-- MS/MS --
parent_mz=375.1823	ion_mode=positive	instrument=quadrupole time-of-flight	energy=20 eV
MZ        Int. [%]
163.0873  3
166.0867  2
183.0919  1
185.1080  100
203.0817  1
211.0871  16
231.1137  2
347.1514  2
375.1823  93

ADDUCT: [M+H]+
CANDIDATE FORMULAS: C22H22N4O2 (+2.0 ppm), C14H23F5N4O2 (+2.4 ppm), C12H20F2N10O2 (+3.1 ppm), C16H33Cl2FN2S (+6.6 ppm); 80 CHNOPSFCl formulas within 10 ppm
FORMULA: C22H22N4O2
RDBE: 14
SMILES: CN1CCOc2ccc(NC(=O)c3cnn(-c4ccccc4)c3C3CC3)cc21
